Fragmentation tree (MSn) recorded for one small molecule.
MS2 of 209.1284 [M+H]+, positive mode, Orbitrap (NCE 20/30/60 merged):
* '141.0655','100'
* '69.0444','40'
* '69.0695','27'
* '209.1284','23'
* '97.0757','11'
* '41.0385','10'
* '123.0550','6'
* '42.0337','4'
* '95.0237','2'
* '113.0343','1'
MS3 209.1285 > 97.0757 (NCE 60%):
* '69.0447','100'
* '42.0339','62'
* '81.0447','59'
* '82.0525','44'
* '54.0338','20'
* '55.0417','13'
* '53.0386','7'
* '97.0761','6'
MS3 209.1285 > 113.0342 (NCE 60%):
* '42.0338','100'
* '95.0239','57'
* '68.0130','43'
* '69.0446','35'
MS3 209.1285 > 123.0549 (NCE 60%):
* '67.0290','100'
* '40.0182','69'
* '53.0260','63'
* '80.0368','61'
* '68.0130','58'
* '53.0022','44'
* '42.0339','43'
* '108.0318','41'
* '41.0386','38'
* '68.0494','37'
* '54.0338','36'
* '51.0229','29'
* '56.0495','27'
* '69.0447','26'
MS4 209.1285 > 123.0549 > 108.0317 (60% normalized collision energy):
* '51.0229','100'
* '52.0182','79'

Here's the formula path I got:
C11H17N2O2+ -(C6H8O2)-> C5H9N2+
C11H17N2O2+ -(C7H12)-> C4H5N2O2+
C11H17N2O2+ -(C5H10O)-> C6H7N2O+ -(CH3)-> C5H4N2O+
- What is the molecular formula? C11H16N2O2
- Substance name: 1-cyclopentyl-5-ethyl-1H-pyrazole-4-carboxylic acid
- Annotation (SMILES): CCc1c(C(=O)O)cnn1C1CCCC1
